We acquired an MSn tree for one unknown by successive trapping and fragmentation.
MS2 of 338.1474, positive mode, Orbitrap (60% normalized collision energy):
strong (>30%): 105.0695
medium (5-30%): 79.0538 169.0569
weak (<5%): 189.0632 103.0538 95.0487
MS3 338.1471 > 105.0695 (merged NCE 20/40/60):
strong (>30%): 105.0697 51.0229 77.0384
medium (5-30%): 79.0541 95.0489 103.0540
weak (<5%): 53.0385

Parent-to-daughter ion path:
C17H19F3N3O+ -(C9H10F3N3O)-> C8H9+
1. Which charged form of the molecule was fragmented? [M+H]+
2. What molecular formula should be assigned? C17H18F3N3O
3. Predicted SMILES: C1(c2cc(C(F)(F)F)nn2CC(=O)NC(C)c2ccccc2)CC1
